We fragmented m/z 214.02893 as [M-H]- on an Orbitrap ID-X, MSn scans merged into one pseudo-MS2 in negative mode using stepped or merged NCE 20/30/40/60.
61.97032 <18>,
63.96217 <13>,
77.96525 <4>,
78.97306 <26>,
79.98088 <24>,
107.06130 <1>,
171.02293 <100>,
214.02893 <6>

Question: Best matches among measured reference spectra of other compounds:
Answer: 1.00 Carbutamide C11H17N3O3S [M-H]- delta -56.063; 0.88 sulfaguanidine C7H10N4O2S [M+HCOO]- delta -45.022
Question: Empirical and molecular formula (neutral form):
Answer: C7H9N3O3S
Question: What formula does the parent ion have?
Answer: C7H8N3O3S-
Question: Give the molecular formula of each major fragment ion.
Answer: 171.02293 C6H7N2O2S-; 79.98088 H2NO2S-; 78.97306 HNO2S-; 63.96217 O2S-; 61.97032 NOS-
Question: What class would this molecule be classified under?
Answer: Benzene and substituted derivatives / Benzenesulfonamides
Question: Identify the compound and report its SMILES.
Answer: NC(=O)NS(=O)(=O)c1ccc(N)cc1
Question: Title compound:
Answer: Sulfacarbamide
